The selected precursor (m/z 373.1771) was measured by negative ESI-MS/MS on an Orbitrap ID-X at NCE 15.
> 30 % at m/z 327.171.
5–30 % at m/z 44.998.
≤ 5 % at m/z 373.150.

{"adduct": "[M+HCOO]-", "formula": "C19H24N2O3", "precursor_ion": "C20H25N2O5-", "neutral_losses": "CH2O2 (formic acid from the adduct) to 327.171", "smiles": "CC(C)CC(C(=O)Nc1ccc2c(c1)OCCCO2)n1cccc1"}
